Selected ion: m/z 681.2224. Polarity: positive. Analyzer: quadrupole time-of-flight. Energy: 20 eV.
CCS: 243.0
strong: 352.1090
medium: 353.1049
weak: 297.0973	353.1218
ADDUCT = [2M+Na]+
FORMULA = C17H16FN3O3
PRECURSOR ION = C34H32F2N6NaO6+
